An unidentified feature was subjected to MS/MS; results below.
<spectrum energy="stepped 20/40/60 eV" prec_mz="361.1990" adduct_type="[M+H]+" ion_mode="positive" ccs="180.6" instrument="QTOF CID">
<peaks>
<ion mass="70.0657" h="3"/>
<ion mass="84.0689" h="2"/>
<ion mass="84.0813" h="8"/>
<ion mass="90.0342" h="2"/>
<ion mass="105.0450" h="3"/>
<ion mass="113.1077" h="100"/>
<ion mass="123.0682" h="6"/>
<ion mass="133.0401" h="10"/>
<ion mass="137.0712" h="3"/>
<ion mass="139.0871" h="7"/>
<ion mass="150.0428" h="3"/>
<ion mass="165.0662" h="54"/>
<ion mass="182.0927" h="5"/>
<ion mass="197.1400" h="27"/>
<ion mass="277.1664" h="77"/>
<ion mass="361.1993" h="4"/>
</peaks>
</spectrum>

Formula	C17H24N6O3
Smiles	COc1cc(CNC(=O)N2CCN(C(C)c3nc(C)no3)CC2)ccn1
Name	N-[(2-methoxypyridin-4-yl)methyl]-4-[1-(3-methyl-1,2,4-oxadiazol-5-yl)ethyl]piperazine-1-carboxamide
